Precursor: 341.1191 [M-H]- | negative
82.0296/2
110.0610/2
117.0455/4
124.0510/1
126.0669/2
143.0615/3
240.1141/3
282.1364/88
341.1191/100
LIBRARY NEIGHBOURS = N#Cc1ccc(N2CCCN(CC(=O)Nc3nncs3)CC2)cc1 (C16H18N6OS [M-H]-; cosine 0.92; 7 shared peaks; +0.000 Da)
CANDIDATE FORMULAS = C16H18N6OS (+0.3 ppm), C20H19FO4 (-1.1 ppm), C13H25ClFN2O3P (-3.4 ppm), C16H23FN2OS2 (+8.2 ppm); 73 CHNOPSFCl formulas within 10 ppm
FORMULA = C16H18N6OS
PRECURSOR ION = C16H17N6OS-
FRAGMENTS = 117.0455 C7H5N2-
GROUPS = amide; tertiary amine; aniline nitrogen; nitrile; benzene ring
NAME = 2-[4-(2-cyanophenyl)-1,4-diazepan-1-yl]-N-(1,3,4-thiadiazol-2-yl)acetamide
SMILES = N#Cc1ccccc1N1CCCN(CC(=O)Nc2nncs2)CC1
INSTRUMENT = Bruker timsTOF Pro 2
COLLISION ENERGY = stepped 20/40/60 eV
CCS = 180.5
